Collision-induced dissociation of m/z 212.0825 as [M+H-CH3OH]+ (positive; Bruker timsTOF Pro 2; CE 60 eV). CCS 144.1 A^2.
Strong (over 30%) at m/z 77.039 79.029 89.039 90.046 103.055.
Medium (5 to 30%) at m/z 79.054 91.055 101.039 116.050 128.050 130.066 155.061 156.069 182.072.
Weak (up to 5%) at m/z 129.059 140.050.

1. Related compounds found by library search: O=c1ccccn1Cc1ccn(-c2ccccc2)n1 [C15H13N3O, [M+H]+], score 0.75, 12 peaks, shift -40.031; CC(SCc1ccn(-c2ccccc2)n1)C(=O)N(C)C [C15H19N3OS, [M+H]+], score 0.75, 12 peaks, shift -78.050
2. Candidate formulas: C5H15ClFN7O (+1.5 ppm), C13H13N3O2 (+2.7 ppm), C11H18NO3P (-4.1 ppm), C12H18ClNO2 (-4.8 ppm), C8H13F4N3O (+8.1 ppm); 14 CHNOPSFCl formulas within 10 ppm
3. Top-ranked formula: C13H13N3O2
4. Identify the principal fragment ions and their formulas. 182.072 C11H8N3+, 116.050 C8H6N+, 103.055 C8H7+, 101.039 C8H5+, 90.046 C7H6+, 89.039 C7H5+, 79.029 C4H3N2+, 77.039 C6H5+
5. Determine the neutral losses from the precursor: CH2O (formaldehyde) to 182.072
6. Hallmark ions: 91.055 = benzyl/tropylium, 77.039 = phenyl
7. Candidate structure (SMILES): COC(C(=O)Nc1cnccn1)c1ccccc1
